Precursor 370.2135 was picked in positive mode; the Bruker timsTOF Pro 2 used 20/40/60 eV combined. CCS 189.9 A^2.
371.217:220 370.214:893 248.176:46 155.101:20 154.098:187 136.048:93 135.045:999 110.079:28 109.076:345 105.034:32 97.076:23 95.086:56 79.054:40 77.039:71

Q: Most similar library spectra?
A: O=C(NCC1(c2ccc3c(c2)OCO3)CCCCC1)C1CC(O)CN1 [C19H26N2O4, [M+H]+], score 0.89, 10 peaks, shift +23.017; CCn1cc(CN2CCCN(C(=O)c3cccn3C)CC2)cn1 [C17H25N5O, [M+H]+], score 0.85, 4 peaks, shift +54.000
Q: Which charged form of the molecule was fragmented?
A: [M+H]+
Q: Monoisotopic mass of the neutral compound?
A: 369.2052
Q: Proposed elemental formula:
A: C21H27N3O3
Q: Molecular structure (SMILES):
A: Cc1cc(C)n(CC(=O)NCC2(c3ccc4c(c3)OCO4)CCCCC2)n1
